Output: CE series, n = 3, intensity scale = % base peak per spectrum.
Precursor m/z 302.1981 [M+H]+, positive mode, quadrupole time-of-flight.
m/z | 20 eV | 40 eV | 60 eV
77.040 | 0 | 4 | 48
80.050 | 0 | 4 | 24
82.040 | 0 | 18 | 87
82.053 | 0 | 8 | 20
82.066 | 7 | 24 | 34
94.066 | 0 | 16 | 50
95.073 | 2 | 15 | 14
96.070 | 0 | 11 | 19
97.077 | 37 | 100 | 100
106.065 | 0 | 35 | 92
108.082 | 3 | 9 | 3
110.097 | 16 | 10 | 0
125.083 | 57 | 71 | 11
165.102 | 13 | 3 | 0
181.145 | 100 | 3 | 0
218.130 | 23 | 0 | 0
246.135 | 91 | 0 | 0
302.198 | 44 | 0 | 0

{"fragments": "246.135 C12H16N5O+; 181.145 C9H17N4+; 165.102 C9H13N2O+; 125.083 C5H9N4+; 106.065 C7H8N+; 94.066 C6H8N+; 82.053 C4H6N2+; 82.040 C3H4N3+", "formula": "C16H23N5O", "smiles": "CN(CC(=O)Nc1ccccc1)Cc1cn(C(C)(C)C)nn1"}
